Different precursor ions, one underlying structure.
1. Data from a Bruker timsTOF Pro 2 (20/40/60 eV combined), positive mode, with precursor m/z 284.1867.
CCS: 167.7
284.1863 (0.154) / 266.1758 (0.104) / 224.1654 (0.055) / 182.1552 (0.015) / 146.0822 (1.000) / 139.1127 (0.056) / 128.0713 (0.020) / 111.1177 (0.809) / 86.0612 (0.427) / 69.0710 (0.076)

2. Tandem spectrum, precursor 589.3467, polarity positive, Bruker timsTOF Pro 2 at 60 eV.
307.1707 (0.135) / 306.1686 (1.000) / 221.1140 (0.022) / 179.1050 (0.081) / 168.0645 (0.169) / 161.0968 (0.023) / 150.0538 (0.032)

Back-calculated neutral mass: 283.1794 from 284.1867 as [M+H]+, 283.1787 from 589.3467 as [2M+Na]+.
{"formula": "C15H25NO4", "fragments": "from the [M+H]+ precursor, 266.1758 C15H24NO3+; 146.0822 C6H12NO3+; 111.1177 C8H15+; 86.0612 C4H8NO+; 69.0710 C5H9+", "smiles": "CCC1CCC(C(=O)N2CCOCC2CC(=O)O)CC1"}
